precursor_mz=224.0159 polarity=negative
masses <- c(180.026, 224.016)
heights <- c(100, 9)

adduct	[M-H]-
formula	C10H5F2NO3
groups	carboxylic acid, benzene ring, pyridine, aryl fluoride
smiles	O=C(O)c1c[nH]c2cc(F)c(F)cc2c1=O
instrument	Orbitrap ID-X
collision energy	NCE 30
